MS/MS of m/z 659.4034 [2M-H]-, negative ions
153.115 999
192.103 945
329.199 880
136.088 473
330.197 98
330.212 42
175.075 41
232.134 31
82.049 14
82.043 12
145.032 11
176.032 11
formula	C18H26N4O2
fragments	329.199 C18H25N4O2-, 192.103 C11H14NO2-, 175.075 C11H11O2-, 153.115 C7H13N4-, 136.088 C7H10N3-
smiles	[nH]1c(C)nnc1C(NC(=O)CC(C)c1cccc(OC)c1)C(C)C
instrument	Bruker timsTOF Pro 2
collision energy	60 eV
ccs	254.3
